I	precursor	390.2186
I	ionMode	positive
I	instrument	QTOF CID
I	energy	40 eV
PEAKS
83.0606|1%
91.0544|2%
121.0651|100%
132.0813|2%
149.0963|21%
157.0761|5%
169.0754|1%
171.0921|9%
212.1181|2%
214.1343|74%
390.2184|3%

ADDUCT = [M+H]+
FORMULA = C24H27N3O2
SMILES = COc1ccc(CC(C)C(=O)N2CCN(c3cncc4ccccc34)CC2)cc1
NAME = 1-[4-(isoquinolin-4-yl)piperazin-1-yl]-3-(4-methoxyphenyl)-2-methylpropan-1-one
